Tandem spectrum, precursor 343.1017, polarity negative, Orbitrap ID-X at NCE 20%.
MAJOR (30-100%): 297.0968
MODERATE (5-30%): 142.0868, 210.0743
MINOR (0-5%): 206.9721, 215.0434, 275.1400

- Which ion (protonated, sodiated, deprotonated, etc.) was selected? [M+HCOO]-
- State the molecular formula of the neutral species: C13H13F3N4O
